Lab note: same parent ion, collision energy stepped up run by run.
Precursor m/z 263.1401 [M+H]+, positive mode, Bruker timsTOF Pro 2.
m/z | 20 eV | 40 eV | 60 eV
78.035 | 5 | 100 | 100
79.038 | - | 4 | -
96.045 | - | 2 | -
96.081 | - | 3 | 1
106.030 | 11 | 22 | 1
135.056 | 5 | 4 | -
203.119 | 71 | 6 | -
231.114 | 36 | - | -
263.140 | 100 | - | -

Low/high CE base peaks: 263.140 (C14H19N2O3+) / 78.035 (C5H4N+).
Annotate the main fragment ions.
231.114 C13H15N2O2+; 203.119 C12H15N2O+; 106.030 C6H4NO+; 78.035 C5H4N+
Formula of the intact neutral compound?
C14H18N2O3
SMILES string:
COC(=O)C1CCN(C(=O)c2ccccn2)CC1C
